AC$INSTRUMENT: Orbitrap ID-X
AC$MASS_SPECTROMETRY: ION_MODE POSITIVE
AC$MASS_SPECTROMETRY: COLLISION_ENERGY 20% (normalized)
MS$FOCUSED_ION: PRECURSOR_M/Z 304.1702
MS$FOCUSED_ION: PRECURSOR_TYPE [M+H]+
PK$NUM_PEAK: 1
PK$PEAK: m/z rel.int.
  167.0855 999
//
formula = C21H21NO
fragments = 167.0855 C13H11+
rdbe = 12
smiles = COc1ccccc1CNC(c1ccccc1)c1ccccc1
